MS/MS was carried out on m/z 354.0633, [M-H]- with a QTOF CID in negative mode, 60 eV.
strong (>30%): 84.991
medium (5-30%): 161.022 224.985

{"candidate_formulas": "C10H19FN5O2PS2 (+1.1 ppm), C13H16F3NO5S (+1.3 ppm), C15H13F3N3O2P (+2.3 ppm), C11H22Cl2F2NO3P (+6.6 ppm), C17H16F3NS2 (+8.3 ppm); 109 CHNOPSFCl formulas within 10 ppm", "formula": "C13H16F3NO5S", "fragments": "224.985 C9H5O5S-, 161.022 C7H4F3O-, 84.991 CF3O-", "smiles": "COC(=O)C(NS(=O)(=O)c1ccc(OC(F)(F)F)cc1)C(C)C", "name": "methyl 3-methyl-2-[4-(trifluoromethoxy)benzenesulfonamido]butanoate"}
